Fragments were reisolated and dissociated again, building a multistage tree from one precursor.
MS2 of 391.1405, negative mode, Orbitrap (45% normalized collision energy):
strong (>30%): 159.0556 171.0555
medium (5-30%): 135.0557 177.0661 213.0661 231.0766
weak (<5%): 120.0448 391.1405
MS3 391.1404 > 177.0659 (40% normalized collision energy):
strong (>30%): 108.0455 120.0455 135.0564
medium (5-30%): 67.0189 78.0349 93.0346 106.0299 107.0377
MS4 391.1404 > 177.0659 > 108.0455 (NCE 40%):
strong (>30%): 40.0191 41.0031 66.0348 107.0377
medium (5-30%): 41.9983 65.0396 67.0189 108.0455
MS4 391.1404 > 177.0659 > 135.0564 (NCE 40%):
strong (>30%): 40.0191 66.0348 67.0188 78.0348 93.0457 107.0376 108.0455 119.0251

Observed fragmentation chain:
C21H19N4O4- -(C12H10N2O2)-> C9H9N2O2- -(C3H3NO)-> C6H6NO-
C21H19N4O4- -(C12H10N2O2)-> C9H9N2O2- -(C2H2O)-> C7H7N2O-
{"adduct": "[M-H]-", "formula": "C21H20N4O4", "smiles": "CN1C(=O)COc2cc(NC(=O)CCCc3nc(=O)c4ccccc4[nH]3)ccc21"}
